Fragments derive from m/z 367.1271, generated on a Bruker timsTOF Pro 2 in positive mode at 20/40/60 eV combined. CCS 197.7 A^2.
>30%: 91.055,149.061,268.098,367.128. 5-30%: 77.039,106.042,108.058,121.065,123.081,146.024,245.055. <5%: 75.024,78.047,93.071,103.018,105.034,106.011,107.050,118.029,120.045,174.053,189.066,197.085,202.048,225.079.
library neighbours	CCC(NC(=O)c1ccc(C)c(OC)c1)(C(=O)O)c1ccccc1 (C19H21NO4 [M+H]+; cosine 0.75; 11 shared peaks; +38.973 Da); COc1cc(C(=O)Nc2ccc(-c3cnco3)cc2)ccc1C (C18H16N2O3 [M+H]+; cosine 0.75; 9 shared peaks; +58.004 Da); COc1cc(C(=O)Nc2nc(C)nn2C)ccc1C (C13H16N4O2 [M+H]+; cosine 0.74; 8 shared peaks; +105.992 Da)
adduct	[M+H]+
formula	C18H17F3N2O3
groups	amide, methoxy, benzene ring, trifluoromethyl
smiles	COc1cc(C(=O)Nc2cccc(C(=O)NCC(F)(F)F)c2)ccc1C
